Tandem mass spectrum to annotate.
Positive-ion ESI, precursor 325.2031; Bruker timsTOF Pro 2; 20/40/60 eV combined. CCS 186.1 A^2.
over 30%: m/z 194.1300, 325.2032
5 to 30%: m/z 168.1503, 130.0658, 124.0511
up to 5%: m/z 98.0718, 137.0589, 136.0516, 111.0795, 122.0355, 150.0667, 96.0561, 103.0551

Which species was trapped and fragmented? [M+H]+. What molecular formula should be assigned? C19H24N4O. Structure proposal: CC(C)CCc1cc(NC(=O)Cc2c[nH]c3ccccc23)n(C)n1. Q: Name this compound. 2-(1H-indol-3-yl)-N-[1-methyl-3-(3-methylbutyl)-1H-pyrazol-5-yl]acetamide.
